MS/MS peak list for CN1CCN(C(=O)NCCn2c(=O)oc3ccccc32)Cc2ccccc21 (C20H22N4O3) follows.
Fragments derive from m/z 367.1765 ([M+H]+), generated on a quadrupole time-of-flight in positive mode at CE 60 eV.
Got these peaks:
| m/z | rel. int. | ion |
|---|---|---|
| 91.0547 | 646 | C7H7+ |
| 117.0576 | 363 | C8H7N+ |
| 118.0654 | 417 | C8H8N+ |
| 120.0811 | 746 | C8H10N+ |
| 131.0722 | 791 |  |
| 132.0809 | 613 | C9H10N+ |
| 134.0967 | 999 | C9H12N+ |
| 146.0957 | 755 | C10H12N+ |
